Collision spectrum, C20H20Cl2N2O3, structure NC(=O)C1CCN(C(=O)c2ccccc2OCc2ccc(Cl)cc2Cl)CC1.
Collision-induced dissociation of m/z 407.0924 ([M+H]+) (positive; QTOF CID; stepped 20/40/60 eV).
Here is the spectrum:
over 30% at m/z 158.9770.
5 to 30% at m/z 112.0761 127.0873 129.1028 278.9978 407.0936.
Ion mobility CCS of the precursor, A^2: 190.4
